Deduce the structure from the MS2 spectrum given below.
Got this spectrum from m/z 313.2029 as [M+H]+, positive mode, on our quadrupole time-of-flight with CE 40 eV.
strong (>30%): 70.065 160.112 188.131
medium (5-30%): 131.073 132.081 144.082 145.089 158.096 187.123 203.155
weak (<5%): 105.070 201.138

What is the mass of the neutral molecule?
312.1950
Can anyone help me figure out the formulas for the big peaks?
188.131 C12H16N2+; 160.112 C11H14N+; 70.065 C4H8N+
Name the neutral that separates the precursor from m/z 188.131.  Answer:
C6H9N2O
MolecularFormula:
C18H24N4O
Degree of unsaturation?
9
Give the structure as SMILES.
Cc1cccc(N2CCN(Cc3noc(C4CC4)n3)CC2)c1C
